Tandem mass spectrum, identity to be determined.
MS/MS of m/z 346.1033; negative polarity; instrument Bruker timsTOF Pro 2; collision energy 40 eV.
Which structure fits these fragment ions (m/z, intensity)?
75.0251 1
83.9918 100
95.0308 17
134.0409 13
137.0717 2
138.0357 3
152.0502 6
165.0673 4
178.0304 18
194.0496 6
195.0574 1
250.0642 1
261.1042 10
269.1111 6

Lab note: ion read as [M-H]-, so M = 346.1033 + 1.0073 = 347.1106 Da.
formula_candidates=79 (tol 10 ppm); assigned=C17H18FN3O2S; error=+0.6 ppm; rdbe=10
Taking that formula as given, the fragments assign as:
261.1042 C14H14FN2O2-, loss of C3H3NS
178.0304 C9H5FNO2-, loss of C8H12N2S
134.0409 C8H5FN-, loss of C9H12N2O2S
95.0308 C6H4F-, loss of C11H13N3O2S
83.9918 C3H2NS-, loss of C14H15FN2O2
The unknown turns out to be 2-[(3-fluorophenyl)formamido]-N-[1-(1,3-thiazol-2-yl)cyclopentyl]acetamide; its formula is C17H18FN3O2S and its SMILES is O=C(CNC(=O)c1cccc(F)c1)NC1(c2nccs2)CCCC1.
